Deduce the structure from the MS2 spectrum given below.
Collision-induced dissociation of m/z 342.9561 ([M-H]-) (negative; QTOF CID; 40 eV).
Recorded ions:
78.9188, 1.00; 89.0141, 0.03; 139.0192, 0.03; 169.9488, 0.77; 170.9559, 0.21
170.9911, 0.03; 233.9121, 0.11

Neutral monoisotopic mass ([M-H]-): 342.9561 + 1.0073 = 343.9634 Da
The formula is C12H10BrFN2O2S (+1.0 ppm, RDBE 8).
Consistent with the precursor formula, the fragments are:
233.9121 C5H3BrN2O2S-, loss of C7H6F
169.9488 C5H3BrN2-, loss of C7H6FO2S
78.9188 Br-, loss of C12H9FN2O2S; bromide
Here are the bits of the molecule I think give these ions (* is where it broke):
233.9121 *S(=O)(=O)Nc1ccc(Br)cn1
169.9488 *Nc1ccc(Br)cn1
Verdict: O=S(=O)(Cc1cccc(F)c1)Nc1ccc(Br)cn1 (formula C12H10BrFN2O2S).
